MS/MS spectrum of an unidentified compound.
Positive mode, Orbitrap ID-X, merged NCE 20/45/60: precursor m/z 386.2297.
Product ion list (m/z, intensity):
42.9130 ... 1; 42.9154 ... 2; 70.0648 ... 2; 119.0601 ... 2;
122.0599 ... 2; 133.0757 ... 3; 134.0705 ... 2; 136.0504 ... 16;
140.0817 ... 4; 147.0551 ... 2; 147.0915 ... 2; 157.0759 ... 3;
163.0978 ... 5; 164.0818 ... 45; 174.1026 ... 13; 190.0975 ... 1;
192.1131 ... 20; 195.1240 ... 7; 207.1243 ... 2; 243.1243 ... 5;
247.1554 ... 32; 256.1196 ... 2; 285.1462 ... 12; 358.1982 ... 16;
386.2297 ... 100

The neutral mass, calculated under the [M+H]+ assumption, is 386.2297 - 1.0073 = 385.2224 Da.
Exam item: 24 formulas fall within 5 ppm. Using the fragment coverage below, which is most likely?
C19H27N7O2 -0.5 ppm, 97%
C16H31ClF3N5 +1.1 ppm, 69%
C16H28FN7O3 -3.5 ppm, 84%
C17H32N5O3P -4.8 ppm, 78%
Scoring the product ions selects C19H27N7O2 (mass error -0.5 ppm, RDBE 10).
Major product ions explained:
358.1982 C17H24N7O2+, loss of ethylene (C2H4)
285.1462 C14H17N6O+, loss of C5H11NO
247.1554 C13H19N4O+, loss of C6H9N3O
243.1243 C13H15N4O+, loss of C6H13N3O
195.1240 C9H15N4O+, loss of C10H13N3O
192.1131 C10H14N3O+, loss of C9H14N4O
174.1026 C10H12N3+, loss of C9H16N4O2
164.0818 C8H10N3O+, loss of C11H18N4O
136.0504 C6H6N3O+, loss of C13H22N4O
Substructure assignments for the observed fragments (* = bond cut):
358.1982 *Oc1ccnc(NC2CCN(c3nc(C(=O)N(C)C)nc(C)c3C)C2)n1
285.1462 *Oc1ccnc(NC2CCN(c3nc(*)nc(C)c3C)C2)n1
247.1554 *C1CCN(c2nc(C(=O)N(C)C)nc(C)c2C)C1
192.1131 *CCC(C*)Nc1nccc(OCC)n1
Structure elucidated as CCOc1ccnc(NC2CCN(c3nc(C(=O)N(C)C)nc(C)c3C)C2)n1; its formula is C19H27N7O2.
